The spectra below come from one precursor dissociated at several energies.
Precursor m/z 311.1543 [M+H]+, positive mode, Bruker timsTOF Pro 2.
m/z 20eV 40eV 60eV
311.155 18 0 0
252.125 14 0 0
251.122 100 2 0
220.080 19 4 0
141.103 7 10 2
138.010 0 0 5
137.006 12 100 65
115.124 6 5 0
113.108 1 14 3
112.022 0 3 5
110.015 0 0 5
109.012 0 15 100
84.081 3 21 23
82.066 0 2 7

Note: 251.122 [C13H19N2OS+] is the top peak at low CE, replaced by 109.012 [C6H5S+] once the energy is high.
- Give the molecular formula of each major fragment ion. 251.122 C13H19N2OS+; 220.080 C12H14NOS+; 141.103 C7H13N2O+; 137.006 C7H5OS+; 113.108 C6H13N2+; 109.012 C6H5S+; 84.081 C5H10N+
- MolecularFormula: C14H22N4O2S
- Molecular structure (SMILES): CNC1CCCN(C(=O)CC(NC(N)=O)c2cccs2)C1
